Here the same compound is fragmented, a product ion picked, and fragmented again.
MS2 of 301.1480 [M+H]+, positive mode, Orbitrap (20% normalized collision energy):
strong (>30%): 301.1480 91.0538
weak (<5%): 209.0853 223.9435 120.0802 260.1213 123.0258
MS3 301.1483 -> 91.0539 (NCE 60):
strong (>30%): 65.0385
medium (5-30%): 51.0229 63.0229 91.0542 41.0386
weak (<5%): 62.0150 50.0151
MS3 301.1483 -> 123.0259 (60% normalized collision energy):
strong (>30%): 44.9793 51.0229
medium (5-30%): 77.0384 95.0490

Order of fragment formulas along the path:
C16H21N4S+ -(C9H14N4S)-> C7H7+
1. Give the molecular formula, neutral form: C16H20N4S
2. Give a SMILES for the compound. Cc1nsc(N2CC3CN(Cc4ccccc4)CC3C2)n1
